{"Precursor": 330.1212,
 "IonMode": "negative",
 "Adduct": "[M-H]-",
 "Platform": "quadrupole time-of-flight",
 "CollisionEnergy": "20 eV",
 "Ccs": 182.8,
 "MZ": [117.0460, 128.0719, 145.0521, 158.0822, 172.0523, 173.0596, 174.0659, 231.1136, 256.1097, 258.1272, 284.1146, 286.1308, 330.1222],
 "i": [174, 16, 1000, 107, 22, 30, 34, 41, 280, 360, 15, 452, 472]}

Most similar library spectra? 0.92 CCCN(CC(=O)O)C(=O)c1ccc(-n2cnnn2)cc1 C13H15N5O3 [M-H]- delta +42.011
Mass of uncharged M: 331.1281
Formulas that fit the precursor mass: C15H17N5O4 (+1.3 ppm), C12H21ClF3N3O2 (+3.1 ppm), C9H26N5O2PS2 (+5.8 ppm), C12H21N5O4S (-8.9 ppm); 51 CHNOPSFCl formulas within 10 ppm
Identify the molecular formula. C15H17N5O4
MS2 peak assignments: 286.1308 C14H16N5O2-; 158.0822 C7H12NO3-; 145.0521 C7H5N4-
Functional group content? carboxylic acid, amide, benzene ring
Structure, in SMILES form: O=C(O)CN(C(=O)c1ccc(-n2cnnn2)cc1)C1CCOCC1
